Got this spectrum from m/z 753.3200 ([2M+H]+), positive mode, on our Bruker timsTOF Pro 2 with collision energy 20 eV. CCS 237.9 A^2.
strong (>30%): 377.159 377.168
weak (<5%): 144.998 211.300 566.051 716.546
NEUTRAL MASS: 376.1569
FORMULA: C18H24N4O3S
PRECURSOR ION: C36H49N8O6S2+
RDBE: 9
